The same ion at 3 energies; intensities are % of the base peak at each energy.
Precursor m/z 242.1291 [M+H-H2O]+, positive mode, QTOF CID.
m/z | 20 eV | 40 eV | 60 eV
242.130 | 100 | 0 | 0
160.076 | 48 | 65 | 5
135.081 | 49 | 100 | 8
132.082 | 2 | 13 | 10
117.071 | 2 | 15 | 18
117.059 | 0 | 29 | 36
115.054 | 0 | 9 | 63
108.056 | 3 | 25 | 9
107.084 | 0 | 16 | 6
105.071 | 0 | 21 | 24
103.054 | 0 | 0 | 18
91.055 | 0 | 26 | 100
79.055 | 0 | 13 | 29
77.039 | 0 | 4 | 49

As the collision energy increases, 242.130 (C14H16N3O+) gives way to 91.055 (C7H7+) as the dominant ion.
Which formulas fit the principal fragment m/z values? 160.076 C10H10NO+; 135.081 C9H11O+; 132.082 C9H10N+; 117.071 C9H9+; 117.059 C8H7N+; 115.054 C9H7+; 108.056 C5H6N3+; 107.084 C8H11+
Molecular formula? C14H17N3O2
Proposed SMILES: c1(C)cc(C)cc(OCC(=O)Nc2cc(C)n[nH]2)c1
